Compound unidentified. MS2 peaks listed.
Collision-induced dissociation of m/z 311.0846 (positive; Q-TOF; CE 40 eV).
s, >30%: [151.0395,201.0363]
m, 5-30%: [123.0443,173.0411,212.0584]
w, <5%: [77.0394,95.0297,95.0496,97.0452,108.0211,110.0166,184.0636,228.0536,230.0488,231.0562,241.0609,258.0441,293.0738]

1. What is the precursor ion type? [M+H]+
2. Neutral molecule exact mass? 310.0765
3. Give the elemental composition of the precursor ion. C14H13F2N2O4+
4. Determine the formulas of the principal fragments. 212.0584 C12H8N2O2+; 201.0363 C9H7F2O3+; 173.0411 C8H7F2O2+; 151.0395 C8H7O3+; 123.0443 C7H7O2+
5. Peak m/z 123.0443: C7H7O2+
6. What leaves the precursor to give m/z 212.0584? C2H5F2O2
7. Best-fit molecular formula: C14H12F2N2O4
8. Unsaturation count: 9
9. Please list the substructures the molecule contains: amide, phenol, methoxy, benzene ring, pyridine
10. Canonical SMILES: O=C(Nc1cnccc1O)c1ccc(OC(F)F)c(OC)c1
